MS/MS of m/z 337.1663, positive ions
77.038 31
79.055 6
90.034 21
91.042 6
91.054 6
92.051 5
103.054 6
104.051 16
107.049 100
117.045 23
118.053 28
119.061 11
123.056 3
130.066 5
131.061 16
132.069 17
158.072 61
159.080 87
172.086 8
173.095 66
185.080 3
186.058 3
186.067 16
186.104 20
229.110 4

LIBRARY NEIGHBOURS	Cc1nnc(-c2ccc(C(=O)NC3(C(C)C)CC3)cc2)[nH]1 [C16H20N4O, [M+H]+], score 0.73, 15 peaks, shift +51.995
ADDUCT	[M+H]+
CANDIDATE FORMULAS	C13H25ClF4N2O (-0.4 ppm), C19H20N4O2 (+1.2 ppm), C14H26FN2O4P (-7.1 ppm); 45 CHNOPSFCl formulas within 10 ppm
FORMULA	C19H20N4O2
FRAGMENTS	186.067 C10H8N3O+; 158.072 C9H8N3+; 107.049 C7H7O+; 104.051 C7H6N+; 103.054 C8H7+; 91.054 C7H7+; 90.034 C6H4N+; 77.038 C6H5+
SMILES	c1cc(-c2nnc(C)[nH]2)ccc1C(=O)NCCCc1ccc(O)cc1
INSTRUMENT	Bruker timsTOF Pro 2
COLLISION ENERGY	60 eV
CCS	177.8
